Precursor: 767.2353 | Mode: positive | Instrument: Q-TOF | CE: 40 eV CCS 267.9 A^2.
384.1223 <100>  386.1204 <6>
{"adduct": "[2M+H]+", "formula": "C19H18ClN5O2"}
